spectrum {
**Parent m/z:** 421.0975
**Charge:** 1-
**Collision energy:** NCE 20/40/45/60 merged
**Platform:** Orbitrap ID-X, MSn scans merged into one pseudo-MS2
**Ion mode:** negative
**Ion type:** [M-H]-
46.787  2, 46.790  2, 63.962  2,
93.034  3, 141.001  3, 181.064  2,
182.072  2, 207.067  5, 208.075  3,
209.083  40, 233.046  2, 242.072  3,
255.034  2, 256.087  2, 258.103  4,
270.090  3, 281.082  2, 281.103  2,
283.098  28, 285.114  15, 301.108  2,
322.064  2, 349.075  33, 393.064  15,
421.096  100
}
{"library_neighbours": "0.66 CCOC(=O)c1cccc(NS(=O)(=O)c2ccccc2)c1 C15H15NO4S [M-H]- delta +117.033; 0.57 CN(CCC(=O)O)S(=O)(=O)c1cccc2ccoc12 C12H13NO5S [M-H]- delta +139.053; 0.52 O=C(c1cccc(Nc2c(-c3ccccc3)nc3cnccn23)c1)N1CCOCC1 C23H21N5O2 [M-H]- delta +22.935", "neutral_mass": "422.1049", "candidate_formulas": "C21H18N4O4S (-0.2 ppm), C19H20FN2O6P (+1.1 ppm), C22H11FN8O (+1.9 ppm); 123 CHNOPSFCl formulas within 5 ppm", "formula": "C21H18N4O4S", "fragments": "393.064 C19H13N4O4S-, 209.083 C12H9N4-, 207.067 C12H7N4-", "neutral_losses": "C2H4 (ethylene) to 393.064", "class": "Pyridines and derivatives / Bipyridines and oligopyridines", "smiles": "CCOC(=O)c1cnc2ccc(-c3cncc(NS(=O)(=O)c4ccccc4)c3)cn12"}
